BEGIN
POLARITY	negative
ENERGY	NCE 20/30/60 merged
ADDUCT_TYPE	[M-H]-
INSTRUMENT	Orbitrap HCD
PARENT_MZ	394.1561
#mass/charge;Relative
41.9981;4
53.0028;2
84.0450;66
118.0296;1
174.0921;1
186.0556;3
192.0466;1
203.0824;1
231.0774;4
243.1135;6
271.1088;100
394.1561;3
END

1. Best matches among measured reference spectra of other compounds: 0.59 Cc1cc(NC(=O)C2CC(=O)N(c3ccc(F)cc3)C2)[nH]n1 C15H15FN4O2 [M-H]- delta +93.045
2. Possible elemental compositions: C13H28ClF2N3O6 (-0.2 ppm), C15H19F2N9O2 (+1.0 ppm), C22H22FN3O3 (-2.9 ppm), C11H27F2N5O6S (-4.1 ppm); 52 CHNOPSFCl formulas within 5 ppm
3. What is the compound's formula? C22H22FN3O3
4. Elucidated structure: O=C(Nc1ccc(CN2CCCC2=O)cc1)C1CC(=O)N(c2ccccc2F)C1
